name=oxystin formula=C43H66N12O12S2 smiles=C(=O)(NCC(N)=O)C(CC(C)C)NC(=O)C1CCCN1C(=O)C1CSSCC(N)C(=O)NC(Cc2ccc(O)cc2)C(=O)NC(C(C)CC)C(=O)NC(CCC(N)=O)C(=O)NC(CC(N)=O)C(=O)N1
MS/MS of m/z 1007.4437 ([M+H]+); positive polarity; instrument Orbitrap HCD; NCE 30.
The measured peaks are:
70.0648 32
86.0960 29
136.0753 13
183.1489 30
211.1439 44
243.1084 25
260.1356 14
285.1920 100
323.0518 19
